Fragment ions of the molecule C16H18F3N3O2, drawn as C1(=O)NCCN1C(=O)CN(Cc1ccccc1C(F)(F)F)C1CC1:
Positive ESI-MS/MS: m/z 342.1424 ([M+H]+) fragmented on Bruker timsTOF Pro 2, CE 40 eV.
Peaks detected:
dominant (> 30 %): [159.042]
intermediate (5–30 %): [109.046,127.051,228.100,256.095]
minor (≤ 5 %): [87.056,208.094]
Ion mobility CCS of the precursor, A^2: 168.0
